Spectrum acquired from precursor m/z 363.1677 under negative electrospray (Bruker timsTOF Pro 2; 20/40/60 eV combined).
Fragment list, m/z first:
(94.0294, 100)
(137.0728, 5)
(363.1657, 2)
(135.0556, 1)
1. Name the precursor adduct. [M+HCOO]-
2. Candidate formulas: C16H22N4O3 (+1.0 ppm), C12H26F3N2O2P (+3.5 ppm), C14H19FN8 (-6.8 ppm); 24 CHNOPSFCl formulas within 10 ppm
3. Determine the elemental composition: C16H22N4O3
4. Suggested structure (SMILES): n1oc(C)c(CC(C)NC(=O)NCCOc2cccnc2)c1C
5. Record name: 3-[1-(3,5-dimethyl-1,2-oxazol-4-yl)propan-2-yl]-1-[2-(pyridin-3-yloxy)ethyl]urea
